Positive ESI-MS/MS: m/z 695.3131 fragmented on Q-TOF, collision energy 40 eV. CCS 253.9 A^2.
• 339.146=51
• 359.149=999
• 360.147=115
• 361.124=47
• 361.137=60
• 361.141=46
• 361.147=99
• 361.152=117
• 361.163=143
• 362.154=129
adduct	[2M+Na]+
formula	C18H25ClN2O2
precursor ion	C36H50Cl2N4NaO4+
